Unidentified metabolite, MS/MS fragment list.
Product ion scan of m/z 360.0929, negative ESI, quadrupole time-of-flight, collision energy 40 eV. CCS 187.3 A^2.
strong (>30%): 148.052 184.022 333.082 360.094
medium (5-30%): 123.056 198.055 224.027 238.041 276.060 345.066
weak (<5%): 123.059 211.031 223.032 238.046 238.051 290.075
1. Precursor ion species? [M-H]-
2. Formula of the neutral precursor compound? C19H15N5OS
3. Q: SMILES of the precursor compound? Cc1nc(O)c2c(n1)CN(c1ncnc3scc(-c4ccccc4)c13)C2
